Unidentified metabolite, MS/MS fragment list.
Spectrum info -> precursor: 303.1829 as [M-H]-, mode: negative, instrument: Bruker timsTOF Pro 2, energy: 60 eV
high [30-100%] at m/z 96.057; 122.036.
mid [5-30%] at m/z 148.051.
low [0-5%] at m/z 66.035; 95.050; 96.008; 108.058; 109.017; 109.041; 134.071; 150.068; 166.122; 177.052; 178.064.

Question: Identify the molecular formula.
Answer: C16H24N4O2
Question: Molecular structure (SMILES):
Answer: N1(C2CCCCCC2)CC(C(=O)Nc2cc(C)n[nH]2)CC1=O
